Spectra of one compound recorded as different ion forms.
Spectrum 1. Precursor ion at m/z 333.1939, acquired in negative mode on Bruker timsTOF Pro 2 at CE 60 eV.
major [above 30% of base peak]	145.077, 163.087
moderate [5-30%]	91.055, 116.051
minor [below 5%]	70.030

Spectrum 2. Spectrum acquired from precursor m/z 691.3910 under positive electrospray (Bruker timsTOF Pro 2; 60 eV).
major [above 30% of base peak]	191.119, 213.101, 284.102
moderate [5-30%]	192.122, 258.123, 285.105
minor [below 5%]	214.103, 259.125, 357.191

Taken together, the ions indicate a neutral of 334.2012 from 333.1939 as [M-H]-; 334.2009 from 691.3910 as [2M+Na]+.
Formula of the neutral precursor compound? C17H26N4O3. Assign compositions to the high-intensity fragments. from the [2M+Na]+ precursor, 284.102 C15H14N3O3+; 258.123 C14H16N3O2+; 213.101 C11H14N2NaO+; 191.119 C11H15N2O+. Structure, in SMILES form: Cc1cccc(N(CCC(N)=O)CC(=O)NC(=O)NC(C)(C)C)c1.
